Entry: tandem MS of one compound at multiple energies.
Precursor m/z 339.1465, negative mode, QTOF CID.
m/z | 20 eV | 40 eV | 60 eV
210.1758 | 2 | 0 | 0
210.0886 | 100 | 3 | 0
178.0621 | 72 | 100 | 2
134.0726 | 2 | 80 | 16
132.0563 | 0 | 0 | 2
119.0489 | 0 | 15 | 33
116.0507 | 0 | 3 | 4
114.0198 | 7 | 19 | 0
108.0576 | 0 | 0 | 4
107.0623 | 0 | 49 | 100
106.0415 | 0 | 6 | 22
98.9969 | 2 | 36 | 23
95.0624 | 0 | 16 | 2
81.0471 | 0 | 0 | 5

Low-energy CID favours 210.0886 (C9H12N3O3-), whereas high-energy CID favours 107.0623 (C6H7N2-).
1. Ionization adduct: [M-H]-
2. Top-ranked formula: C18H20N4O3
3. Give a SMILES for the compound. COC(=O)C(Cc1c[nH]c2ccccc12)NC(=O)c1cc(C)nn1C
